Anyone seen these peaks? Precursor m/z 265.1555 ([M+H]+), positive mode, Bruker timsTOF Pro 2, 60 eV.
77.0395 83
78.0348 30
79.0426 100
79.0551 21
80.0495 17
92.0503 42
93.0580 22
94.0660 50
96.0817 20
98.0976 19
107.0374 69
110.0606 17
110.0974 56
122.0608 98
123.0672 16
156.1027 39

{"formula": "C14H20N2O3", "fragments": "122.0608 C7H8NO+, 79.0426 C5H5N+, 77.0395 C6H5+", "smiles": "COc1cccc(CN2CCC(C)(C(=O)O)CC2)n1", "name": "1-[(6-methoxypyridin-2-yl)methyl]-4-methylpiperidine-4-carboxylic acid"}
